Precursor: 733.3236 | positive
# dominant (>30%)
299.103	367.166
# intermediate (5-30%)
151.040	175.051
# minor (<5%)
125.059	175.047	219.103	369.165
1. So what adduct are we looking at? [2M+H]+
2. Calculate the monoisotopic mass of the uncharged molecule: 366.1580
3. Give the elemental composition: C21H22N2O4
4. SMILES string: C1CCCC1Oc1ccc(C(=O)Nc2ccc3c(c2)C(=O)NC3)cc1OC
5. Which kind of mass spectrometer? Bruker timsTOF Pro 2
6. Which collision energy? stepped 20/40/60 eV
7. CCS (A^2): 292.6
